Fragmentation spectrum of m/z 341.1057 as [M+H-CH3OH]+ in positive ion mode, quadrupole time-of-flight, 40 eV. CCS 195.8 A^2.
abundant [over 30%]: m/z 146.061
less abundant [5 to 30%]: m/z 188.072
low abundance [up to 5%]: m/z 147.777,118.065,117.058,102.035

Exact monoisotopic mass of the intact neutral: 372.1241. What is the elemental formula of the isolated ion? C19H18ClN2O2+. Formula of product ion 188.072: C11H10NO2+. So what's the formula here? C20H21ClN2O3. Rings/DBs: 11. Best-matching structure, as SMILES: COC(CNC(=O)c1ccc2c(c1)CCN2C(C)=O)c1ccc(Cl)cc1.
